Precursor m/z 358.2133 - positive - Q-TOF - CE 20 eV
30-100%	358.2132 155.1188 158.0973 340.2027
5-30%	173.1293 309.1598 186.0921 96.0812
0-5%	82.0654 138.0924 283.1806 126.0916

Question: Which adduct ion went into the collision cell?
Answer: [M+H]+
Question: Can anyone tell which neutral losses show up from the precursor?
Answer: H2O (water) to 340.2027
Question: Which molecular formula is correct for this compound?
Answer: C20H27N3O3
Question: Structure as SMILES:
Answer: CCn1cc(CC(=O)N2CCCC(O)(CC(=O)NC)C2)c2ccccc21
Question: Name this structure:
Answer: 2-{1-[2-(1-ethyl-1H-indol-3-yl)acetyl]-3-hydroxypiperidin-3-yl}-N-methylacetamide
